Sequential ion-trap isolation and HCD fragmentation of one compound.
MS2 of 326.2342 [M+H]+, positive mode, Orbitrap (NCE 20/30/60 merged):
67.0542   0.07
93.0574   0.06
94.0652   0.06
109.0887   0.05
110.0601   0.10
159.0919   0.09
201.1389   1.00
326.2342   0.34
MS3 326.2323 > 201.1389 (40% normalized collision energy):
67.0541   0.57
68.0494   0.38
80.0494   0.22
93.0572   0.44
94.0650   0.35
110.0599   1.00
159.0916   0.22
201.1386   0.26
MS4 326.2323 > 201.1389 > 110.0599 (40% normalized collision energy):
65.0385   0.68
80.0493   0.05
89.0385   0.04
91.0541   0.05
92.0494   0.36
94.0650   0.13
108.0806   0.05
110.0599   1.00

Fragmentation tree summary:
C19H28N5+ -(C6H11N3)-> C13H17N2+
Elemental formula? C19H27N5
Canonical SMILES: CC(C)(C)c1cn(C2CC3CCC(C2)N3Cc2ccccn2)nn1
